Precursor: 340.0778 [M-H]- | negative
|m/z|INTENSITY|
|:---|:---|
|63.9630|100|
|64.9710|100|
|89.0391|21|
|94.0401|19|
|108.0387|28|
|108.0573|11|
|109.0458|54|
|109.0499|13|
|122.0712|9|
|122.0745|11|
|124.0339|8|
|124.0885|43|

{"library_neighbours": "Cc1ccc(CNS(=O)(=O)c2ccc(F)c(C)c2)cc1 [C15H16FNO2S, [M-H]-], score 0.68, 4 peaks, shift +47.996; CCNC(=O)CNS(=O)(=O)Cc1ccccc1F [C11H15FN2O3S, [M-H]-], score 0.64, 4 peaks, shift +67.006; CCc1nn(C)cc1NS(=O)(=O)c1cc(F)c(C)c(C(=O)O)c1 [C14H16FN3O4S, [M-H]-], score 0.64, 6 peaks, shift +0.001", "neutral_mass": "341.0846", "formula": "C14H16FN3O4S", "smiles": "c1c(N(CC)S(=O)(=O)c2cc(F)c(C)c(C(=O)O)c2)cnn1C", "name": "5-[ethyl(1-methyl-1H-pyrazol-4-yl)sulfamoyl]-3-fluoro-2-methylbenzoic acid", "instrument": "Bruker timsTOF Pro 2", "collision_energy": "60 eV", "ccs": "170.8"}
